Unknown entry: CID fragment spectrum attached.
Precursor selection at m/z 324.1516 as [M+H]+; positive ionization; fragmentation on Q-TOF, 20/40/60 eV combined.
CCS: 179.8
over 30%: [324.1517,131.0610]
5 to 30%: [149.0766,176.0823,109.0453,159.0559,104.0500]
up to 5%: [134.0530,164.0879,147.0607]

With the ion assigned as [M+H]+, the free molecule has mass 324.1516 - 1.0073 = 323.1443.
Accurate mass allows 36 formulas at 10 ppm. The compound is C19H18FN3O (+2.9 ppm, 12 rings plus double bonds).
Product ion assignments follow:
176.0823 C9H10N3O+, loss of C10H9F
159.0559 C9H7N2O+, loss of C10H12FN
149.0766 C10H10F+, loss of C9H9N3O
109.0453 C7H6F+, loss of C12H13N3O; fluorobenzyl
104.0500 C7H6N+, loss of C12H13FN2O
Substructures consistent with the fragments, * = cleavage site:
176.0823 *NC(=O)Cc1c[nH]c2ncccc12
159.0559 *C(=O)Cc1c[nH]c2ncccc12
149.0766 *C1CCCc2ccc(F)cc21
109.0453 *Cc1ccc(F)cc1*
It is N-[(1S)-7-fluoro-1,2,3,4-tetrahydronaphthalen-1-yl]-2-{1H-pyrrolo[2,3-b]pyridin-3-yl}acetamide, C19H18FN3O; SMILES string O=C(Cc1c[nH]c2ncccc12)NC1CCCc2ccc(F)cc21.
